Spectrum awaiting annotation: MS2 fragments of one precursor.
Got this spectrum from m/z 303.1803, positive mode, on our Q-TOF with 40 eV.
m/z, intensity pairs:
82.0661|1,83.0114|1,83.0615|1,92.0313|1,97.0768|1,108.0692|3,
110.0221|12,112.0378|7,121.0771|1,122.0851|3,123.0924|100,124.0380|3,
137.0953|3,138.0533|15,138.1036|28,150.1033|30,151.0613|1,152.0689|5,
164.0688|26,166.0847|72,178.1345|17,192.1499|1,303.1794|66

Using [M+H]+, the arithmetic 303.1803 - 1.0073 gives 302.1730 Da for M.
formula_candidates=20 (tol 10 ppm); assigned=C14H21F3N4; error=+3.9 ppm; rdbe=5
Interpretation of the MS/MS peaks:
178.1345 C10H16N3+, loss of C4H6F3N
166.0847 C7H11F3N+, loss of C7H11N3
164.0688 C7H9F3N+, loss of C7H13N3
150.1033 C8H12N3+, loss of C6H10F3N
138.1036 C7H12N3+, loss of C7H10F3N
138.0533 C5H7F3N+, loss of C9H15N3
123.0924 C7H11N2+, loss of C7H11F3N2
112.0378 C3H5F3N+, loss of C11H17N3
110.0221 C3H3F3N+, loss of C11H19N3
Fragmentation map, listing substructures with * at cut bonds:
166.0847 *CC1CCN(CC(F)(F)F)C1
164.0688 *CC1CCN(CC(F)(F)F)C1
150.1033 *CNc1cc(C)nc(CC)n1
138.1036 *Nc1cc(C)nc(CC)n1
Taken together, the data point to CCc1nc(C)cc(NCC2CCN(CC(F)(F)F)C2)n1 (C14H21F3N4).
